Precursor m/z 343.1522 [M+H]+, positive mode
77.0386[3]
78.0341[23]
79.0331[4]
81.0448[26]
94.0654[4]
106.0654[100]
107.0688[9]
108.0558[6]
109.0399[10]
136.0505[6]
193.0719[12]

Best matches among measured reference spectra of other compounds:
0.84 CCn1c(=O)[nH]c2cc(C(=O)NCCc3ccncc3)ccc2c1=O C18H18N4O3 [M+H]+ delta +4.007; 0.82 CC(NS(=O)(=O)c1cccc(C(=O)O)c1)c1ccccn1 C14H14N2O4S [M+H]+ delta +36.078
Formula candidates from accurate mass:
C16H18N6O3 (+2.6 ppm), C12H23FN2O8 (+3.2 ppm), C16H26N2O2S2 (+4.0 ppm), C16H18F4N4 (-5.4 ppm); 60 CHNOPSFCl formulas within 10 ppm
What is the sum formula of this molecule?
C16H18N6O3
Can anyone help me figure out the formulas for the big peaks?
193.0719 C8H9N4O2+; 106.0654 C7H8N+; 78.0341 C5H4N+
Translate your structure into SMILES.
Cn1c(=O)c2c(ncn2CC(=O)NCCc2ccccn2)n(C)c1=O
Name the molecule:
2-(1,3-dimethyl-2,6-dioxo-2,3,6,7-tetrahydro-1H-purin-7-yl)-N-[2-(pyridin-2-yl)ethyl]acetamide
MS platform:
Bruker timsTOF Pro 2
Collision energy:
60 eV
Collision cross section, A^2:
176.3
